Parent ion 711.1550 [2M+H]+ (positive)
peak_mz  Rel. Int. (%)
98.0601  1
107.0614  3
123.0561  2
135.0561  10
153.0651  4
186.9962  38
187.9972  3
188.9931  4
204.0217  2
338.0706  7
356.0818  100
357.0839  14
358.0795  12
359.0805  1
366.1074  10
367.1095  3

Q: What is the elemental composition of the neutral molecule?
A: C15H15ClFN3O4
Q: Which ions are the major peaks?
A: 186.9962 C8H5ClFO2+
Q: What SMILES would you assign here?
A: COc1cc(Cl)c(F)c(C(=O)NC2COCC2Oc2cn[nH]c2)c1
Q: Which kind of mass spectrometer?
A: Bruker timsTOF Pro 2
Q: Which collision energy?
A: 20/40/60 eV combined
Q: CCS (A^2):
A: 239.1
